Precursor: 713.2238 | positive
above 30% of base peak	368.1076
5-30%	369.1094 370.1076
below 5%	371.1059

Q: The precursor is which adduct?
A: [2M+Na]+
Q: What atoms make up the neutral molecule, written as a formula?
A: C14H23N3O3S2
Q: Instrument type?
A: Bruker timsTOF Pro 2
Q: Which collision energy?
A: 40 eV
Q: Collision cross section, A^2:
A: 254.2
